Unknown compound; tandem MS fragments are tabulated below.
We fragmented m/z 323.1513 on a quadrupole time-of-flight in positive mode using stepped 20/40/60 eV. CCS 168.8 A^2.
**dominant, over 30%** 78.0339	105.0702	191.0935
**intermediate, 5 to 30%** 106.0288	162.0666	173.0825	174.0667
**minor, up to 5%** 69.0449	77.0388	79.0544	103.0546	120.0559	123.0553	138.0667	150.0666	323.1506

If [M+H]+ is correct, the neutral compound is 323.1513 - 1.0073 = 322.1440 Da.
Taking C18H18N4O2 from the 37 candidates at 10 ppm (+3.3 ppm error, RDBE 12).
Reading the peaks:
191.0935 C9H11N4O+, loss of C9H8O
174.0667 C9H8N3O+, loss of C9H11NO
173.0825 C9H9N4+, loss of C9H10O2
162.0666 C8H8N3O+, loss of C10H11NO
105.0702 C8H9+, loss of C10H10N4O2
103.0546 C8H7+, loss of C10H12N4O2
79.0544 C6H7+, loss of C12H12N4O2
78.0339 C5H4N+, loss of C13H15N3O2
77.0388 C6H5+, loss of C12H14N4O2; phenyl
These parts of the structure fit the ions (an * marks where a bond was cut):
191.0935 *NCCc1noc(-c2ccccn2)n1
174.0667 *CCc1noc(-c2ccccn2)n1
162.0666 *Cc1noc(-c2ccccn2)n1
105.0702 *Cc1cccc(C)c1
ID: Cc1cccc(CC(=O)NCCc2noc(-c3ccccn3)n2)c1  FORMULA: C18H18N4O2
